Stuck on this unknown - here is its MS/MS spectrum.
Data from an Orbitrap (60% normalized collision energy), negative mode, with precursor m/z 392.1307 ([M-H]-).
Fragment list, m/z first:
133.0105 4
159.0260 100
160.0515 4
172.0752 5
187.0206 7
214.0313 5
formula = C23H23NO3S
rdbe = 13
groups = amide; alcohol; methoxy; benzene ring; thiophene
smiles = c12cc(OC)ccc1C(O)(CNC(=O)c1ccc(-c3ccsc3)cc1)CCC2
